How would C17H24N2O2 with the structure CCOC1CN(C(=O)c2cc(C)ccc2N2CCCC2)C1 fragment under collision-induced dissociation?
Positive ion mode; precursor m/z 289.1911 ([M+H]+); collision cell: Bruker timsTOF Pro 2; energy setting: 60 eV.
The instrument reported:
strong (>30%): 128.0626 [C10H8+] 154.0660 [C11H8N+] 155.0736 [C11H9N+] 170.0971 [C12H12N+]
medium (5-30%): 91.0547 [C7H7+] 115.0547 [C9H7+] 117.0578 [C8H7N+] 118.0654 [C8H8N+] 127.0551 [C10H7+] 130.0665 [C9H8N+] 131.0737 [C9H9N+] 143.0818 144.0821 [C10H10N+] 146.0607 [C9H8NO+] 152.0628 168.0820 [C12H10N+] 169.0889 [C12H11N+]
weak (<5%): 141.0705 [C11H9+] 160.0768 [C10H10NO+]
